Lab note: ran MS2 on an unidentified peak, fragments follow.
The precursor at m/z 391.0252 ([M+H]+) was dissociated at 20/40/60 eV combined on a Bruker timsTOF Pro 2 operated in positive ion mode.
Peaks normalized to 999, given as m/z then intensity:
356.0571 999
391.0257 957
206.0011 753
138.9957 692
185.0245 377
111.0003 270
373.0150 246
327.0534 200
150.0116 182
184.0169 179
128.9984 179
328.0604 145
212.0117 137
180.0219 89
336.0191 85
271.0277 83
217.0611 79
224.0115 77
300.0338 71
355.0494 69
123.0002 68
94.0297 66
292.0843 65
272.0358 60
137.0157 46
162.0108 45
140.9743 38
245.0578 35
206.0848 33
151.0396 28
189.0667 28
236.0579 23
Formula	C18H12Cl2N2O4
Smiles	c1c(Cl)c(NC(=O)c2cc(-c3cccc(Cl)c3)on2)cc2c1OCCO2
